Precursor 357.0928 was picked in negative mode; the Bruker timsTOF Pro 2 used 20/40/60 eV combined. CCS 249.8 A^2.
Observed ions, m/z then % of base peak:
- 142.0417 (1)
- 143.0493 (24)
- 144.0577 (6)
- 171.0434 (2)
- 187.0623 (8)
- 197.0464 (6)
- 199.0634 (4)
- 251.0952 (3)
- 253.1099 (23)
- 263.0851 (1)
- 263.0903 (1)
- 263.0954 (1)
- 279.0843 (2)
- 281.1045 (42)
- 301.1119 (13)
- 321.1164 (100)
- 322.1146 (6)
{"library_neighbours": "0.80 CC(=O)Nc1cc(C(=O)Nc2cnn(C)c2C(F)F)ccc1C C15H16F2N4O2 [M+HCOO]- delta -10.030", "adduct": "[M+Cl]-", "formula": "C15H16F2N4O2", "fragments": "321.1164 C15H15F2N4O2-, 301.1119 C15H14FN4O2-, 281.1045 C15H13N4O2-, 253.1099 C14H13N4O-, 143.0493 C10H7O-", "smiles": "O=C(c1cccc(-c2ncn[nH]2)c1)N1CCC(O)(C(F)F)CC1"}
